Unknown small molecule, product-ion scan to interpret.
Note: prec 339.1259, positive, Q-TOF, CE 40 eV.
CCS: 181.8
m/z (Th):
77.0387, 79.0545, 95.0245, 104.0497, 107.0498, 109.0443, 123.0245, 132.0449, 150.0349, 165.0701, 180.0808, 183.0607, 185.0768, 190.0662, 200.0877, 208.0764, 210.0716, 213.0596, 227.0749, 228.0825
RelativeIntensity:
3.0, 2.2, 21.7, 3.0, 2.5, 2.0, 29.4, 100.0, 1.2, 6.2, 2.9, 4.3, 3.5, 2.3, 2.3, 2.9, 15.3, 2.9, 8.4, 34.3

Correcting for [M+H]+, the parent compound comes out at 339.1259 - 1.0073 = 338.1186 Da.
formula_candidates=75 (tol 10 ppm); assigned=C18H15FN4O2; error=+2.1 ppm; rdbe=13
Main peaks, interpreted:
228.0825 C14H11FNO+, loss of C4H5N3O
210.0716 C14H9FN+, loss of C4H7N3O2
132.0449 C8H6NO+, loss of C10H10FN3O
123.0245 C7H4FO+, loss of C11H12N4O
95.0245 C4H3N2O+, loss of C14H13FN2O
Structural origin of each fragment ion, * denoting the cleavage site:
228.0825 *Cc1cccc(NC(=O)c2cccc(F)c2)c1
123.0245 *C(=O)c1cccc(F)c1
95.0245 *C(=O)c1cn[nH]c1
Taken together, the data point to O=C(NCc1cccc(NC(=O)c2cccc(F)c2)c1)c1cn[nH]c1 (C18H15FN4O2).
